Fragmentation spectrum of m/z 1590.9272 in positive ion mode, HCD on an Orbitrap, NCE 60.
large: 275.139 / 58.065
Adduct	[M+NH4]+
Formula	C77H120N16O19
Np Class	Amino acids and Peptides / Oligopeptides / Linear peptides
Name	Emerimicin IV
Smiles	CCC(C)(NC(=O)C(CCC(N)=O)NC(=O)C1CC(O)CN1C(=O)C(C)(C)NC(=O)C(C)(C)NC(=O)C(CC(C)C)NC(=O)CNC(=O)C(NC(=O)C(C)(C)NC(=O)C(C)(C)NC(=O)C(C)(C)NC(=O)C(Cc1ccccc1)NC(C)=O)C(C)C)C(=O)N1CC(O)CC1C(=O)NC(C)(C)C(=O)NC(CO)Cc1ccccc1
